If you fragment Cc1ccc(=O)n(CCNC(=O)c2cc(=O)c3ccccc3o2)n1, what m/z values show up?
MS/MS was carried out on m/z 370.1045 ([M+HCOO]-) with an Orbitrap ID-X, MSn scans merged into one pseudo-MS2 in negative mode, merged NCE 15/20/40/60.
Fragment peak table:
strong (>30%): 145.0293 [C9H5O2-] 324.0989 [C17H14N3O4-]
medium (5-30%): 44.9976 101.0396 [C8H5-] 109.0406 [C5H5N2O-]
weak (<5%): 41.0031 [C2HO-] 41.9983 [CNO-] 178.0619 [C8H8N3O2-]
